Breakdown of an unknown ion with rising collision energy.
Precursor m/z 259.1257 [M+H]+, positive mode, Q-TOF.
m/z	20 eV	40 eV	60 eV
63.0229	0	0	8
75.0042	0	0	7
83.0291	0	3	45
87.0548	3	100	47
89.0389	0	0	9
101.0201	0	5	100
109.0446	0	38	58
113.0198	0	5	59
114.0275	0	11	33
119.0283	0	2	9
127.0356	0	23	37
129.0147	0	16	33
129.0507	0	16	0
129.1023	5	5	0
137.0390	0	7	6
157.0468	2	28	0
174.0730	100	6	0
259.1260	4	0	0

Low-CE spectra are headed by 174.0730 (C8H10F2NO+); high-CE spectra are headed by 101.0201 (C5H3F2+).
{"fragments": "174.0730 C8H10F2NO+, 157.0468 C8H7F2O+, 129.0507 C7H7F2+, 129.0147 C6H3F2O+, 127.0356 C7H5F2+, 114.0275 C6H4F2+, 113.0198 C6H3F2+, 109.0446 C7H6F+", "formula": "C12H16F2N2O2", "name": "1-[2-(2,4-difluorophenoxy)ethyl]-3-(propan-2-yl)urea", "smiles": "O=C(NCCOc1ccc(F)cc1F)NC(C)C"}
